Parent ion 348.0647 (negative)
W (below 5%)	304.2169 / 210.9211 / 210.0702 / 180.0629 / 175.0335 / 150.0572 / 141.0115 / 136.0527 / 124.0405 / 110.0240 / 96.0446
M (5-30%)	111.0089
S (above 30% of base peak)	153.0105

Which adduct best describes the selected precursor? [M-H]-
Formulas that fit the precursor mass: C17H16ClNO5 (+0.8 ppm), C24H9F2N (+4.8 ppm), C14H13FN5O3P (-5.8 ppm); 103 CHNOPSFCl formulas within 10 ppm
Anyone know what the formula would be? C17H16ClNO5
How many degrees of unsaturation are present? 10
Proposed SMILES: CC1COC(c2cccc(Cl)c2)CN1C(=O)c1cc(C(=O)O)co1
Instrument: Bruker timsTOF Pro 2
Energy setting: 40 eV
CCS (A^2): 204.3
